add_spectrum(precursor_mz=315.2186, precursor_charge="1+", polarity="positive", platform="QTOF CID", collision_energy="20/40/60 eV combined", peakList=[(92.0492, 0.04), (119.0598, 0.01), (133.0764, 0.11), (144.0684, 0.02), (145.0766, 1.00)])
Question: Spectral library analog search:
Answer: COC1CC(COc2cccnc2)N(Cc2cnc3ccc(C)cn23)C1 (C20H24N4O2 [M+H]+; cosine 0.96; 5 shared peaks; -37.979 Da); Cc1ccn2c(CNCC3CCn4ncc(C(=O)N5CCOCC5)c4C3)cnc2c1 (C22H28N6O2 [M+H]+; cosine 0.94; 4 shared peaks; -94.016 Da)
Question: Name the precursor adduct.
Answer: [M+H]+
Question: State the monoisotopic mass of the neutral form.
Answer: 314.2107
Question: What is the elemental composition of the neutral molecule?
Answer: C18H26N4O
Question: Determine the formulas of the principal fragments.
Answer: 145.0766 C9H9N2+; 133.0764 C8H9N2+; 92.0492 C6H6N+
Question: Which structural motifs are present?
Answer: amide, secondary amine, pyridine, piperidine, imidazole
Question: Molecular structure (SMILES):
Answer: CCC(=O)N1CCC(NCc2cnc3cc(C)ccn23)C(C)C1
